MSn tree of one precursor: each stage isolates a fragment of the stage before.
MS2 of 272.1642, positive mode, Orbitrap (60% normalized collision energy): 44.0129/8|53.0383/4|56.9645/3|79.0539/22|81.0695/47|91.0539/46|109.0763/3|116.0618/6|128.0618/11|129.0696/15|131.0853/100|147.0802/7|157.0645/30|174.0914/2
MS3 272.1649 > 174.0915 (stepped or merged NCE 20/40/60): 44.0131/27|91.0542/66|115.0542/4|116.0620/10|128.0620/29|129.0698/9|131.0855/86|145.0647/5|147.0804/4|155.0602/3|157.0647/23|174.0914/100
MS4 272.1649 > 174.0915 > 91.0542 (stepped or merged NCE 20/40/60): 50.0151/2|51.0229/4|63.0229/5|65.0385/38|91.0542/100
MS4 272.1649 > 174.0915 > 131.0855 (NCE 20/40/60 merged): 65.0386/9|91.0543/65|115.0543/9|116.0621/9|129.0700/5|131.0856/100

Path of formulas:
C17H22NO2+ -(C6H10O)-> C11H12NO+ -(C4H5NO)-> C7H7+
C17H22NO2+ -(C6H10O)-> C11H12NO+ -(CHNO)-> C10H11+
{"adduct": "[M+H]+", "formula": "C17H21NO2", "smiles": "O=C(NC1CCC(O)CC1)c1ccc2c(c1)CCC=C2"}
